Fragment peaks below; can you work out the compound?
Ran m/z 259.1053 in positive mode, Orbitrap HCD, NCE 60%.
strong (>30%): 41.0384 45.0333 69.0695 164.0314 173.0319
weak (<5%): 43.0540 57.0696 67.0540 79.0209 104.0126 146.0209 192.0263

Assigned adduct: [M+H]+. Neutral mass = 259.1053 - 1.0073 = 258.0980 Da.
formula_candidates=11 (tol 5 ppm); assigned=C12H13F3N2O; error=+0.1 ppm; rdbe=6
Fragment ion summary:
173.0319 C7H4F3N2+, loss of C5H10O
146.0209 C6H3F3N+, loss of C6H11NO
69.0695 C5H9+, loss of C7H5F3N2O
57.0696 C4H9+, loss of C8H5F3N2O; butyl cation
45.0333 C2H5O+, loss of C10H9F3N2
43.0540 C3H7+, loss of C9H7F3N2O
41.0384 C3H5+, loss of C9H9F3N2O
For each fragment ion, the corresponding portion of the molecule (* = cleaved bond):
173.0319 *N=C(*)c1ccc(C(F)(F)F)cn1
146.0209 *c1ccc(C(F)(F)F)cn1
69.0695 *CC(*)C(C)C
57.0696 *C(*)C(C)C
Verdict: CC(C)C1COC(c2ccc(C(F)(F)F)cn2)=N1 (formula C12H13F3N2O).
